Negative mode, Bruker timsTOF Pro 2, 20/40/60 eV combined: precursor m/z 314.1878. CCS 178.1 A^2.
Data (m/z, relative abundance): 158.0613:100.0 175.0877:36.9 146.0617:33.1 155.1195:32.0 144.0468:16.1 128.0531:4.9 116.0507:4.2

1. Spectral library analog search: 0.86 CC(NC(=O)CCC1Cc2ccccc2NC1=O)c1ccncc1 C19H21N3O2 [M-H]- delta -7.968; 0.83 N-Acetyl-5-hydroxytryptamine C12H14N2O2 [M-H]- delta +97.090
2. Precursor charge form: [M-H]-
3. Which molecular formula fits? C18H25N3O2
4. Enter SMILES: CCCC1(CNC(=O)NCC2CC(=O)Nc3ccccc32)CC1
5. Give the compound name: 1-[(2-oxo-1,2,3,4-tetrahydroquinolin-4-yl)methyl]-3-[(1-propylcyclopropyl)methyl]urea
